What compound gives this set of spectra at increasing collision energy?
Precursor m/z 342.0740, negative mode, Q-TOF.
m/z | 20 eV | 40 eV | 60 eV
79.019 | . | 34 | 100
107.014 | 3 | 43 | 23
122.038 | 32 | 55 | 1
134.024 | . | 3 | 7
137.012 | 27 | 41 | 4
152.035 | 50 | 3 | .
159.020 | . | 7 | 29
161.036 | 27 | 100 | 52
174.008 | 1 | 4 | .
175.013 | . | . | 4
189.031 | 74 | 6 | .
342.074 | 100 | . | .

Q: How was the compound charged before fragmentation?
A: [M-H]-
Q: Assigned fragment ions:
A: 189.031 C9H5N2O3-; 161.036 C8H5N2O2-; 159.020 C8H3N2O2-; 152.035 C7H6NO3-; 137.012 C6H3NO3-; 107.014 C6H3O2-
Q: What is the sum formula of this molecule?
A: C16H13N3O6
Q: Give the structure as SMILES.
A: COc1ccc([N+](=O)[O-])c(C(=O)Nc2ccc3c(c2)oc(=O)n3C)c1
